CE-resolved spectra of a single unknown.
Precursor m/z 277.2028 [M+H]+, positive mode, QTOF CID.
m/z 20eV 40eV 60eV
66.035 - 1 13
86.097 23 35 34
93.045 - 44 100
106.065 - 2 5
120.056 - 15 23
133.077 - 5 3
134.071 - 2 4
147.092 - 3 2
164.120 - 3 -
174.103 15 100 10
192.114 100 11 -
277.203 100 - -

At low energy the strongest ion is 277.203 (C15H25N4O+), but at high energy 93.045 (C5H5N2+) outgrows it.
1. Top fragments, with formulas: 192.114 C10H14N3O+, 174.103 C10H12N3+, 120.056 C6H6N3+, 93.045 C5H5N2+, 86.097 C5H12N+, 66.035 C4H4N+
2. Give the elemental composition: C15H24N4O
3. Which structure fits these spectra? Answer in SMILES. Cc1nccc(C(=O)NCC(C)(C)N2CCCCC2)n1
4. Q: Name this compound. 2-methyl-N-[2-methyl-2-(piperidin-1-yl)propyl]pyrimidine-4-carboxamide
